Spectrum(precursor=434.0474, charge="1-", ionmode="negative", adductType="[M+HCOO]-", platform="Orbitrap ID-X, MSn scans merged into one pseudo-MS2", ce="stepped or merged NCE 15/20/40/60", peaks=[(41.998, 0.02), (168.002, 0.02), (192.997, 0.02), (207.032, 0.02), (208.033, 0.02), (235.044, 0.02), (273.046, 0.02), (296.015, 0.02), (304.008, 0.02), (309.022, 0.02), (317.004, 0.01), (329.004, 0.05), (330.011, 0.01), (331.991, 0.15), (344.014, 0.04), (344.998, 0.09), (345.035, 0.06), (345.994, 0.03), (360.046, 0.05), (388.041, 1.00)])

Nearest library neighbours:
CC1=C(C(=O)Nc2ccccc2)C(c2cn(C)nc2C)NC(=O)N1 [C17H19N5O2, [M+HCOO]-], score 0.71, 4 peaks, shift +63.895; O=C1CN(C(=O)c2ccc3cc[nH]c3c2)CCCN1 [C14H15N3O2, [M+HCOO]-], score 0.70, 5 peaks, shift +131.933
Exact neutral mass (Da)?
389.0498
Formulas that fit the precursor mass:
C17H9F6NO3 (+1.4 ppm), C19H14Cl2FN3O (-1.5 ppm), C17H7N7O5 (-4.3 ppm), C17H12F5NO2S (-4.4 ppm), C12H18ClF6NS2 (+4.8 ppm); 96 CHNOPSFCl formulas within 5 ppm
Top-ranked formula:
C19H14Cl2FN3O
Any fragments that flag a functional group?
41.998 = cyanate
Compound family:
Alkaloids and derivatives / Harmala alkaloids
SMILES:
CC1Cc2c([nH]c3cc(Cl)c(F)cc23)C2(N1)C(=O)Nc1ccc(Cl)cc12
Name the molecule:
Cipargamin
